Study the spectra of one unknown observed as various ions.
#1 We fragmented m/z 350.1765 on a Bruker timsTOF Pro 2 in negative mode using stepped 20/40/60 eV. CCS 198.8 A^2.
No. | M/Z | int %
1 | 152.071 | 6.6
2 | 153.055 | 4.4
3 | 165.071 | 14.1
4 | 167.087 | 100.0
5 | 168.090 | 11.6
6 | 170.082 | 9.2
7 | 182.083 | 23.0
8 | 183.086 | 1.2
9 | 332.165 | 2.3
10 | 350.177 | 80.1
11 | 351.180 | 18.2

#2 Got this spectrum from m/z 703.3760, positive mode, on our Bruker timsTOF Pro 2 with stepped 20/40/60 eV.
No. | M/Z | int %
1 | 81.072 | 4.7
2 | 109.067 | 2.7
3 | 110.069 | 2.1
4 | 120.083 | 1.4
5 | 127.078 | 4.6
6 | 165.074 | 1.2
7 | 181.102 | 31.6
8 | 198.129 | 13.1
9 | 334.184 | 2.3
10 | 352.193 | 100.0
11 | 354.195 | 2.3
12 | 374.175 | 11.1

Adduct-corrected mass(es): 351.1838 from 350.1765 as [M-H]-; 351.1844 from 703.3760 as [2M+H]+.
Formula: C22H25NO3
Fragments: from the [2M+H]+ precursor, 181.102 C14H13+, 127.078 C7H11O2+, 81.072 C6H9+
Smiles: c1ccccc1C(CNC(=O)C1CCC(C(=O)O)CC1)c1ccccc1
